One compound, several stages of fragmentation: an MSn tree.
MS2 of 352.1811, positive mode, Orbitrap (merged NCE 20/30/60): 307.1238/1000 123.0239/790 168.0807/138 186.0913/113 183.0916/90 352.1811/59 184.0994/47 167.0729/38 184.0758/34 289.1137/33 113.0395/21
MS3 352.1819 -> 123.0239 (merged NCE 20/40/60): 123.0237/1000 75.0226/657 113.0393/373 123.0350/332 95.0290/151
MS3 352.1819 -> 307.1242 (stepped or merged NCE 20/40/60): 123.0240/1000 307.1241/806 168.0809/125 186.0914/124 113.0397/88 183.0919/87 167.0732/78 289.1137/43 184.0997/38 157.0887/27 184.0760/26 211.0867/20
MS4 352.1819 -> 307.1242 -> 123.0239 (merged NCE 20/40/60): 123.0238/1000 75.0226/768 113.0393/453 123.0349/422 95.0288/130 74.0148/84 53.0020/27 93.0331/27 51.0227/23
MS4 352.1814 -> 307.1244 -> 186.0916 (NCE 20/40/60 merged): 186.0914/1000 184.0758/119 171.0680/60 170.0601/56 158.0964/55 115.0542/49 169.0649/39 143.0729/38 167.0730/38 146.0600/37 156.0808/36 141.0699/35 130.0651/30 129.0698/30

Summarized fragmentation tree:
C21H23FN3O+ -(C14H19N3)-> C7H4FO+
C21H23FN3O+ -(C2H7N)-> C19H16FN2O+ -(C12H12N2)-> C7H4FO+
How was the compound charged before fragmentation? [M+H]+. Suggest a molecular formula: C21H22FN3O. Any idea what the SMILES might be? CN(C)C1CCc2[nH]c3ccc(NC(=O)c4ccc(F)cc4)cc3c2C1.
